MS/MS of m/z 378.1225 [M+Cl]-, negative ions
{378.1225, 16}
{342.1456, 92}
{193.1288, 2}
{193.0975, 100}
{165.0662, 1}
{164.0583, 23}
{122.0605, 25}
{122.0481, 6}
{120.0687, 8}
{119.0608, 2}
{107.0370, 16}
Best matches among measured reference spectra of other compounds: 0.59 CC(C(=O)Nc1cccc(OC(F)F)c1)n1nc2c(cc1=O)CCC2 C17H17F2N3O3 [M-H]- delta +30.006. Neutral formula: C18H21N3O4. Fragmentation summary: 342.1456 C18H20N3O4-; 193.0975 C10H13N2O2-; 122.0605 C7H8NO-; 120.0687 C7H8N2-. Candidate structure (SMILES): CCOC(=O)c1cc(NC(=O)Nc2cccc(OC)c2)c(C)nc1C. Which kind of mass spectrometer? Orbitrap ID-X. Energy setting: NCE 15/20/60 merged.
